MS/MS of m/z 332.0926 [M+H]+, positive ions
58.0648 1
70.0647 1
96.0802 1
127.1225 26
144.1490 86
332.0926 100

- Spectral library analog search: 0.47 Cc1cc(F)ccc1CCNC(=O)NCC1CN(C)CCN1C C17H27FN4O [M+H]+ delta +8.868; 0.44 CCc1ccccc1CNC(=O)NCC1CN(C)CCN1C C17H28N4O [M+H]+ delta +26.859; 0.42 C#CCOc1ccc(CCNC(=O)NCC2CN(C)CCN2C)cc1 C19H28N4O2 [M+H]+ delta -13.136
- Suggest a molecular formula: C14H19Cl2N3O2
- Proposed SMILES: CN1CCN(C)C(CNC(=O)c2c(O)cc(Cl)cc2Cl)C1
- Instrument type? Orbitrap ID-X
- Energy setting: NCE 20
